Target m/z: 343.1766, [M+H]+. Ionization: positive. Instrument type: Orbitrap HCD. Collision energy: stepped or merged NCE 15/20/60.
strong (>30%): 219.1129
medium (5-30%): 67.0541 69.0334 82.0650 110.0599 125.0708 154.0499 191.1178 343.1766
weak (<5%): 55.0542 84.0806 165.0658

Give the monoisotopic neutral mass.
342.1692
Looking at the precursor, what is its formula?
C18H23N4O3+
Which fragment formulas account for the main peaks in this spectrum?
219.1129 C12H15N2O2+; 191.1178 C11H15N2O+; 69.0334 C4H5O+
How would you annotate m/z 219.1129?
C12H15N2O2+
Interpret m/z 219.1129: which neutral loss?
C6H8N2O
What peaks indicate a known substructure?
84.0806 = tetrahydropyridinium (piperidine type)
Determine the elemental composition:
C18H22N4O3
RDB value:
10
Substructure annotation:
amide; piperidine; pyrimidine
What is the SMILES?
Cc1cc(C)nc(OC2CCCN(C(=O)c3cc(C4CC4)on3)C2)n1
